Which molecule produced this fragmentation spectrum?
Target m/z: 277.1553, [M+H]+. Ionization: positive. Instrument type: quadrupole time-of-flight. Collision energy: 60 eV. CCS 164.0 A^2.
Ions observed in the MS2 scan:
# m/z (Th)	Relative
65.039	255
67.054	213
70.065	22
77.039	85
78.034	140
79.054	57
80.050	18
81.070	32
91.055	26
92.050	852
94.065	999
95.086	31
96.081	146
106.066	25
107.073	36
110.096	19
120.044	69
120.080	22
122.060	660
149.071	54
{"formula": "C15H20N2O3", "smiles": "Cc1cncc(C(=O)N2CCCC(CCC(=O)O)C2)c1", "name": "3-[1-(5-methylpyridine-3-carbonyl)piperidin-3-yl]propanoic acid"}
